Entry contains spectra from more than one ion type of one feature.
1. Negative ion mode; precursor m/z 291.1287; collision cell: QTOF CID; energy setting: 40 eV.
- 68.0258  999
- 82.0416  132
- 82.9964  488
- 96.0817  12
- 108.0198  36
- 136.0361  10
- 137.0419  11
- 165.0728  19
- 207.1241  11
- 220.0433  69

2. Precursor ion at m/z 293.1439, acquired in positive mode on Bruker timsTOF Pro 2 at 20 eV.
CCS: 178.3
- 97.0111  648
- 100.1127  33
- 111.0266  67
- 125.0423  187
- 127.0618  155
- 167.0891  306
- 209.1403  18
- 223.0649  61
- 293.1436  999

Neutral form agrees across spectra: 292.1360 from 291.1287 as [M-H]-, 292.1366 from 293.1439 as [M+H]+.
{"formula": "C14H20N4OS", "fragments": "from the [M-H]- precursor, 220.0433 C9H8N4OS-, 108.0198 C4H2N3O-, 82.9964 C4H3S-, 82.0416 C3H4N3-, 68.0258 C2H2N3-", "smiles": "CCC(CC)C(NC(=O)Cn1cncn1)c1cccs1"}
